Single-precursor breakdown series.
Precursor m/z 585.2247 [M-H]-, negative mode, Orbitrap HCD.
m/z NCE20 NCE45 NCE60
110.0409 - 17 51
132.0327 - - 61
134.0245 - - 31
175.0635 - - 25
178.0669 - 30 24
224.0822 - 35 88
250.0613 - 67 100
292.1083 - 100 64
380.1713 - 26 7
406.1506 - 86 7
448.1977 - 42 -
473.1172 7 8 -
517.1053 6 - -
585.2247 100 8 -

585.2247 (C31H30FN6O5-) dominates at low energy and 250.0613 (C14H8N3O2-) at high energy.
For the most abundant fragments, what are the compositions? 448.1977 C24H26N5O4-, 406.1506 C21H20N5O4-, 380.1713 C20H22N5O3-, 292.1083 C17H14N3O2-, 250.0613 C14H8N3O2-, 224.0822 C13H10N3O-, 178.0669 C10H9FNO-, 134.0245 C7H4NO2-. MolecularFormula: C31H31FN6O5. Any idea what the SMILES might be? O=C(NCCN1CCOCC1)c1cc2c(Oc3ccc(NC(=O)C4(C(=O)Nc5ccc(F)cc5)CC4)cc3)ccnc2[nH]1. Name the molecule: Tyrosine kinase inhibitor.
